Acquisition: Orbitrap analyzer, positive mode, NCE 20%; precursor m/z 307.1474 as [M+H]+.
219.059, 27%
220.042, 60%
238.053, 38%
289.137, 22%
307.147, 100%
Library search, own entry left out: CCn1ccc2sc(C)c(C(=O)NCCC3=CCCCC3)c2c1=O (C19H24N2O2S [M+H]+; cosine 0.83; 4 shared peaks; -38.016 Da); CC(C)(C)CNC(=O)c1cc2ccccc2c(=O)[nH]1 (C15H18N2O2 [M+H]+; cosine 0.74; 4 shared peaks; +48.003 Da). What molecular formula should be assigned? C16H22N2O2S. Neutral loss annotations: H2O (water) to 289.137. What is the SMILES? CCn1ccc2sc(C)c(C(=O)NCCC(C)C)c2c1=O.
